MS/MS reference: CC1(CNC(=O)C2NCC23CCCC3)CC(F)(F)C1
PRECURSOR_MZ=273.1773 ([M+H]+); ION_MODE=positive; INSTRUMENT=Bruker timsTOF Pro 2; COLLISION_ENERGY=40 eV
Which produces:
Intense (over 30%): 79.055 / 95.086 [C7H11+] / 109.065 [C7H9O+] / 110.097 [C7H12N+]
Moderate (5 to 30%): 67.055 [C5H7+] / 77.039 / 81.071 [C6H9+] / 93.070 [C7H9+] / 96.083 [C6H10N+] / 99.061 [C6H8F+]
Faint (up to 5%): 82.066 [C5H8N+] / 91.055 [C7H7+] / 108.081 / 121.066 [C8H9O+] / 126.092 [C7H12NO+] / 138.092 [C8H12NO+]
